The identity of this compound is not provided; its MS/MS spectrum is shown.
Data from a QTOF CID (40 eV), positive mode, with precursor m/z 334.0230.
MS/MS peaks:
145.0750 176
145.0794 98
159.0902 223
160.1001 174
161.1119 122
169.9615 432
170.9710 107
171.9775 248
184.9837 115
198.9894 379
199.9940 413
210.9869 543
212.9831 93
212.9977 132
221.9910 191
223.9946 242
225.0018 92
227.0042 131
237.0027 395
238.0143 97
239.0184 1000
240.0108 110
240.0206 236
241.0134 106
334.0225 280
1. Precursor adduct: [M+H]+
2. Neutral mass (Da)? 333.0147
3. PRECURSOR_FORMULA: C11H17BrN3O2S+
4. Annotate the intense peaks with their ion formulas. 239.0184 C10H12BrN2+; 210.9869 C8H8BrN2+; 169.9615 C6H5BrN+
5. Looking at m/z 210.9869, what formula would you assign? C8H8BrN2+
6. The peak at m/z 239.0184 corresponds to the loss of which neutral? CH5NO2S
7. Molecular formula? C11H16BrN3O2S
8. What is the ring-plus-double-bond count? 5
9. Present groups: aniline nitrogen; sulfonamide; pyridine; pyrrolidine; aryl bromide
10. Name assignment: N-[1-(5-bromo-6-methylpyridin-2-yl)pyrrolidin-3-yl]methanesulfonamide
11. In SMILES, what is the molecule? Cc1nc(N2CCC(NS(C)(=O)=O)C2)ccc1Br
